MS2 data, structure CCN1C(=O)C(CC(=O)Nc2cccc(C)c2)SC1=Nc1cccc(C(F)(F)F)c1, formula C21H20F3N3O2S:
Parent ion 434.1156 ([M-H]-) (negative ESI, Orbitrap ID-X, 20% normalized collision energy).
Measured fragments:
{"x": [160.037,220.043,247.051],
 "I": [11,31,100],
 "annotation": ["","C11H10NO2S-",""]}
